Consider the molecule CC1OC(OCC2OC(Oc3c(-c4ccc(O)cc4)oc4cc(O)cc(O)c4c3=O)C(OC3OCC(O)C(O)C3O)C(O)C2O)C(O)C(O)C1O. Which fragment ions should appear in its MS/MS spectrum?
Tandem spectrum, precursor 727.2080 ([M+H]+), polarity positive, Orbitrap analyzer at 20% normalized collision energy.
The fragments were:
287.055	100	C15H11O6+
449.108	6	C21H21O11+
129.054	5	C6H9O3+
85.028	4	C4H5O2+
147.065	3	C6H11O4+
